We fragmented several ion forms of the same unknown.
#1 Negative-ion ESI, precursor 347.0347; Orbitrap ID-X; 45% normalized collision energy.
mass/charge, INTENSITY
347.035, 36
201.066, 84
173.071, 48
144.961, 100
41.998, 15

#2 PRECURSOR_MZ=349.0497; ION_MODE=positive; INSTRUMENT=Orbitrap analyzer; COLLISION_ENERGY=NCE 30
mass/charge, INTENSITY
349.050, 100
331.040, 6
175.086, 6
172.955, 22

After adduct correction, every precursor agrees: 348.0420 from 347.0347 as [M-H]-, 348.0424 from 349.0497 as [M+H]+.
- what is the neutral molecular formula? C17H14Cl2N2O2
- Major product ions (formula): from the [M-H]- precursor, 201.066 C11H9N2O2-, 173.071 C10H9N2O-, 144.961 C6H3Cl2-, 41.998 CNO-
- Output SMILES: O=C(Nc1ccc(N2CCCC2=O)cc1)c1ccc(Cl)c(Cl)c1
